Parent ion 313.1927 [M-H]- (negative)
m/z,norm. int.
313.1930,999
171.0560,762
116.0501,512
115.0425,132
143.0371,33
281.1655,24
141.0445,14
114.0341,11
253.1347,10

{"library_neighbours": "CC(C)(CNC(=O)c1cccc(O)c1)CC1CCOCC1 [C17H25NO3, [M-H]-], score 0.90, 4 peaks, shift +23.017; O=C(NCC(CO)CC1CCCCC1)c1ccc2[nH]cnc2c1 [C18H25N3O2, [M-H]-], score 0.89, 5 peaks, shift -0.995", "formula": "C19H26N2O2", "fragments": "171.0560 C10H7N2O-; 143.0371 C9H5NO-; 116.0501 C8H6N-; 115.0425 C8H5N-", "smiles": "COCCC1(CNC(=O)c2ccc3cc[nH]c3c2)CCCCC1", "instrument": "Bruker timsTOF Pro 2", "collision_energy": "40 eV", "ccs": "186.2"}
